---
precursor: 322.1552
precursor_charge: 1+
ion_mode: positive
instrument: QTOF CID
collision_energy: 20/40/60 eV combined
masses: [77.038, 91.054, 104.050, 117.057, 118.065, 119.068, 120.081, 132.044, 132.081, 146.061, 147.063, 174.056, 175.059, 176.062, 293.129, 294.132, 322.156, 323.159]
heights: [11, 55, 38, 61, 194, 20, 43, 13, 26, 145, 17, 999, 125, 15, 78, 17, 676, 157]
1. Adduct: [M+H]+
2. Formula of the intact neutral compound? C19H19N3O2
3. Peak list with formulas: 293.129 C18H17N2O2+, 174.056 C10H8NO2+, 146.061 C9H8NO+, 120.081 C8H10N+, 118.065 C8H8N+, 117.057 C8H7N+, 104.050 C7H6N+, 91.054 C7H7+
4. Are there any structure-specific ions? 91.054 = benzyl/tropylium
5. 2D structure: O=C1CCc2cc(C(=O)Nc3ccc4c(c3)CNCC4)ccc2N1
